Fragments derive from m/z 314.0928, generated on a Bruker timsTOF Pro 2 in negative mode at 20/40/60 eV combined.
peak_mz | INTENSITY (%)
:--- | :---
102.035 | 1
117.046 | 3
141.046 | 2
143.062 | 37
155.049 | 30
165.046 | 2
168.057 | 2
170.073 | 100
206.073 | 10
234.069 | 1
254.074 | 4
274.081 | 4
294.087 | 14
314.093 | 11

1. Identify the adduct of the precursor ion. [M-H]-
2. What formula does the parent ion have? C14H12F4N3O-
3. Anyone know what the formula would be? C14H13F4N3O
4. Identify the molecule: 4,4,4-trifluoro-N-[1-(2-fluorophenyl)-3-methyl-1H-pyrazol-5-yl]butanamide
5. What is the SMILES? Cc1cc(NC(=O)CCC(F)(F)F)n(-c2ccccc2F)n1
